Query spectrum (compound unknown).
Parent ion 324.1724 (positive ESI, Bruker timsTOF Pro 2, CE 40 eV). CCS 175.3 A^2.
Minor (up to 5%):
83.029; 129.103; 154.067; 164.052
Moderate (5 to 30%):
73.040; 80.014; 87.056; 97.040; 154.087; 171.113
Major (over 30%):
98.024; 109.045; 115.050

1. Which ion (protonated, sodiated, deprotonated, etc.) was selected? [M+H]+
2. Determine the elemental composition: C16H22FN3O3
3. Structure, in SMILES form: C(=O)(Cc1cccc(F)c1)NC(CC(N)=O)C(=O)NC(C)CC
